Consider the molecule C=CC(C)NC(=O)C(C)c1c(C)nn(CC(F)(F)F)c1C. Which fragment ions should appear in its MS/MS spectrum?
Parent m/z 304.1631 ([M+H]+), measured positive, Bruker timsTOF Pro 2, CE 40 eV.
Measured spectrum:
135.093: 3
150.053: 13
165.079: 5
179.079: 3 C7H10F3N2+
185.089: 3 C9H11F2N2+
205.096: 100 C9H12F3N2+
250.117: 2 C10H15F3N3O+
304.163: 4 C14H21F3N3O+
Collision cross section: 170.2
